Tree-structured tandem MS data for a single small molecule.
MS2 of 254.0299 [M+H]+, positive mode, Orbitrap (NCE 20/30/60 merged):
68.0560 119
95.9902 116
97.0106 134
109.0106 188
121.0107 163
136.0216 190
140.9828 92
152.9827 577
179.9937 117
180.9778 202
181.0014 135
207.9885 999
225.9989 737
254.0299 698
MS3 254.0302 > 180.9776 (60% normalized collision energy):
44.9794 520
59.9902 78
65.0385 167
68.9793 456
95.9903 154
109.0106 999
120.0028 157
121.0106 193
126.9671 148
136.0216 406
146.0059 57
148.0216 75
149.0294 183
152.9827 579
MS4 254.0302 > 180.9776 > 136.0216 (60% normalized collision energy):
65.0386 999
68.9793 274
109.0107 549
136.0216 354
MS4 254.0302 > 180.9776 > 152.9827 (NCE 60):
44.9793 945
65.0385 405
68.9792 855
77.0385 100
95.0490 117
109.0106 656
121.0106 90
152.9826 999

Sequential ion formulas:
C11H12NO2S2+ -(C3H7NO)-> C8H5OS2+ -(CO)-> C7H5S2+
Formula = C11H11NO2S2
Smiles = CCOC(=O)c1c(-c2cccs2)csc1N
